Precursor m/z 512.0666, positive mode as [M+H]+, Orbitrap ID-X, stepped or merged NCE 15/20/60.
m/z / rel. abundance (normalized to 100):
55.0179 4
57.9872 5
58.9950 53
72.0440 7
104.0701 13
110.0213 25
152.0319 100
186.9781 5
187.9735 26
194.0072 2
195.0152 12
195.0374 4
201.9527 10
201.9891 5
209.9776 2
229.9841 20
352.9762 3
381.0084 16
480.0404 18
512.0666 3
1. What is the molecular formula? C19H18ClF4N3O5S
2. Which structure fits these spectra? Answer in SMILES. COC(=O)CCNC(=O)C(C)Sc1cc(-n2c(=O)cc(C(F)(F)F)n(C)c2=O)c(F)cc1Cl
3. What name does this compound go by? Tiafenacil
